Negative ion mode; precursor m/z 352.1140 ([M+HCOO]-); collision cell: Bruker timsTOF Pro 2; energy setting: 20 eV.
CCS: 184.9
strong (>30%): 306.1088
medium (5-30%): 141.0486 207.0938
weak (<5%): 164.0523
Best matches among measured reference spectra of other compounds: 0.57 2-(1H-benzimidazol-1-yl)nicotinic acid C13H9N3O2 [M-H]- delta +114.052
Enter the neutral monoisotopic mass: 307.1155
Best-fit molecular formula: C15H18FN3OS
Identify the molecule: 1-[(1R)-1-(4-fluorophenyl)ethyl]-3-[1-(2-methyl-1,3-thiazol-5-yl)ethyl]urea
Enter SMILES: Cc1ncc(C(C)NC(=O)NC(C)c2ccc(F)cc2)s1
